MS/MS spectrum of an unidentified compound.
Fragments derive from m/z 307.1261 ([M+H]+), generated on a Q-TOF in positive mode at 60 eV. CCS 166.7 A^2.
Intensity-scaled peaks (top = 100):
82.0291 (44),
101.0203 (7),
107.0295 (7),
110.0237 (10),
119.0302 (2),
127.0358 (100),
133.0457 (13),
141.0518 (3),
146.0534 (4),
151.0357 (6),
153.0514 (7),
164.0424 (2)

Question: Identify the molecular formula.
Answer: C16H16F2N2O2
Question: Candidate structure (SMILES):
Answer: O=C(c1cc(C)no1)N1CCCC(c2cc(F)ccc2F)C1
Question: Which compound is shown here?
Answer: 3-(2,5-difluorophenyl)-1-(3-methyl-1,2-oxazole-5-carbonyl)piperidine
